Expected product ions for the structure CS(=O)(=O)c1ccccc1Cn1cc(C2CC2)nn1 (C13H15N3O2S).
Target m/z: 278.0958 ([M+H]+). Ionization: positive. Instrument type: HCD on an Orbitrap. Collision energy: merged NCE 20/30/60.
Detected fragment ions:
169.032 (100), 107.049 (33), 278.096 (24), 79.054 (11), 78.046 (11), 109.010 (6), 137.005 (5), 95.049 (4)
